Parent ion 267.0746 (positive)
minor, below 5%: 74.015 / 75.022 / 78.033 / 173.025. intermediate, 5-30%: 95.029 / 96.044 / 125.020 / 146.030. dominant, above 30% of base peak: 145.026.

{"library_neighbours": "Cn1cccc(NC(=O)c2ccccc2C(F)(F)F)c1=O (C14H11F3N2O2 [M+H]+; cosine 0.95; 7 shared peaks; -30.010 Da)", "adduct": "[M+H]+", "formula": "C13H9F3N2O", "groups": "amide, benzene ring, pyridine, trifluoromethyl", "smiles": "O=C(Nc1ccncc1)c1cccc(C(F)(F)F)c1", "name": "N-(pyridin-4-yl)-3-(trifluoromethyl)benzamide", "instrument": "Bruker timsTOF Pro 2", "collision_energy": "60 eV", "ccs": "161.4"}
